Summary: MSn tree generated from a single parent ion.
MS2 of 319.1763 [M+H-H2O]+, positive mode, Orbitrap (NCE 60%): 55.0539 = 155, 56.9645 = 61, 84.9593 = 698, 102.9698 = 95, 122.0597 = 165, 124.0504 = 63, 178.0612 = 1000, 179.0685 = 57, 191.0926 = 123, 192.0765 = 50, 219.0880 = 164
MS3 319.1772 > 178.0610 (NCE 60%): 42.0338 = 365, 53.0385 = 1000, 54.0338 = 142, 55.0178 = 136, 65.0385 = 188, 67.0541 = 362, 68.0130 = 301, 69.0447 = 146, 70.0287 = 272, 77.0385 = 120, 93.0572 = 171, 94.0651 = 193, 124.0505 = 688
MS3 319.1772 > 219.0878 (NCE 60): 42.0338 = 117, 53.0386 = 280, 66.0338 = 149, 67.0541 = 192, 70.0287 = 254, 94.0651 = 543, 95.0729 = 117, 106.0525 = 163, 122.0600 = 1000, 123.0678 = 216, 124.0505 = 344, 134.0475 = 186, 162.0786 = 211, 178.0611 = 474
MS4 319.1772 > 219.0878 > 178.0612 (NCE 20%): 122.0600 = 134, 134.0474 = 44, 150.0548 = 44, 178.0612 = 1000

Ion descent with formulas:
C16H23N4O3+ -(C8H15NO)-> C8H8N3O2+
C16H23N4O3+ -(C6H12O)-> C10H11N4O2+ -(C2H3N)-> C8H8N3O2+
Provide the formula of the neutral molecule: C16H24N4O4
Tentative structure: CCC(C)C(CO)NC(=O)CCc1c(C)[nH]c2cc(=O)[nH]n2c1=O
